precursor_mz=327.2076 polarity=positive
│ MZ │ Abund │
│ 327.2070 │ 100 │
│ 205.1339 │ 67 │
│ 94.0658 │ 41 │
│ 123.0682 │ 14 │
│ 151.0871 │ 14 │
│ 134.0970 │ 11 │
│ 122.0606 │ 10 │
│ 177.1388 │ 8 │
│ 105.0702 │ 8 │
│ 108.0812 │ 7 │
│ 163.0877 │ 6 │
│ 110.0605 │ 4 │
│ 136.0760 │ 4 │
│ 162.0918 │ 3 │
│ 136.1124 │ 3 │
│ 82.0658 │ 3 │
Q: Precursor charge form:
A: [M+H]+
Q: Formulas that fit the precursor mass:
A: C17H27FN2O3 (-0.8 ppm), C20H26N2O2 (+2.7 ppm), C19H31ClO2 (-2.9 ppm), C13H31FN4S2 (+8.9 ppm); 27 CHNOPSFCl formulas within 10 ppm
Q: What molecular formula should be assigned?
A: C20H26N2O2
Q: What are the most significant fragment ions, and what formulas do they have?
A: 205.1339 C12H17N2O+; 151.0871 C8H11N2O+; 123.0682 C7H9NO+; 122.0606 C7H8NO+; 94.0658 C6H8N+
Q: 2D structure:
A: Cn1ccc(CN2CCC(OCCc3ccccc3)CC2)cc1=O
Q: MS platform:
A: Bruker timsTOF Pro 2
Q: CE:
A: 20/40/60 eV combined
